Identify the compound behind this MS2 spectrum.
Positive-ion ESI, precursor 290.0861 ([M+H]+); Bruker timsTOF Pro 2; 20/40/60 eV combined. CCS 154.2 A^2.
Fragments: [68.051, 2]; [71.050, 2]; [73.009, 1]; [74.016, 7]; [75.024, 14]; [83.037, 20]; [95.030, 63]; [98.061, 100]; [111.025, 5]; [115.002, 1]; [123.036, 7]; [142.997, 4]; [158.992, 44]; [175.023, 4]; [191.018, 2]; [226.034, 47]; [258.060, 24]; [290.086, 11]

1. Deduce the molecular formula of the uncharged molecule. C12H16FNO4S
2. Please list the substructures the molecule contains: methoxy, sulfonamide, benzene ring, pyrrolidine, aryl fluoride
3. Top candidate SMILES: COC1CN(S(=O)(=O)c2ccccc2F)CC1OC
